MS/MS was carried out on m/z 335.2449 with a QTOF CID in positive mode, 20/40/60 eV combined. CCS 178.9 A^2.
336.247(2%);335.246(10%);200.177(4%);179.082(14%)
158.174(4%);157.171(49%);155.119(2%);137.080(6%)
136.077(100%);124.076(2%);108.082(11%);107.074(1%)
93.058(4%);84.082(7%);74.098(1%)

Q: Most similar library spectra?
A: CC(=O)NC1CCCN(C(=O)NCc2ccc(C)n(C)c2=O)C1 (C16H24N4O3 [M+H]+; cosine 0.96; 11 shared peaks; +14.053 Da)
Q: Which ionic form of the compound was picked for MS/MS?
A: [M+H]+
Q: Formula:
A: C18H30N4O2
Q: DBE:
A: 6
Q: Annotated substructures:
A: tertiary amine, urea, pyridine, piperidine
Q: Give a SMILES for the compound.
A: CCN(CC)C1CCN(C(=O)NCc2c(C)cc(C)[nH]c2=O)CC1
Q: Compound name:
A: 4-(diethylamino)-N-[(4,6-dimethyl-2-oxo-1,2-dihydropyridin-3-yl)methyl]piperidine-1-carboxamide
